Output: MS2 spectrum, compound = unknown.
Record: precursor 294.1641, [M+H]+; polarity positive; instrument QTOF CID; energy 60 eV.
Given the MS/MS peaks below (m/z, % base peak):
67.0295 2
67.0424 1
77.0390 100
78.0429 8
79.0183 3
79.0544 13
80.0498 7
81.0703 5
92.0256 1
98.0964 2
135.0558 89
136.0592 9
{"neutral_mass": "293.1562", "fragments": "135.0558 C7H7N2O+, 81.0703 C6H9+, 80.0498 C5H6N+, 79.0544 C6H7+, 77.0390 C6H5+", "formula": "C15H23N3OS", "smiles": "CCSC1CCCCN(C(=O)c2cc(C3CC3)[nH]n2)C1"}
